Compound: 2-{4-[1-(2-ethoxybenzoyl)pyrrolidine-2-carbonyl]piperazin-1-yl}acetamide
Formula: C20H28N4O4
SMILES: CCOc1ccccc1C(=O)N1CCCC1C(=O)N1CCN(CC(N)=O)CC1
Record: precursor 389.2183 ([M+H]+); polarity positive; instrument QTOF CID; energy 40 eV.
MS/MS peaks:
- 30-100%: 121.066 [C8H9O+] 149.061 [C9H9O2+]
- 5-30%: 121.030 [C7H5O2+] 131.050 [C9H7O+]
Collision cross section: 189.4
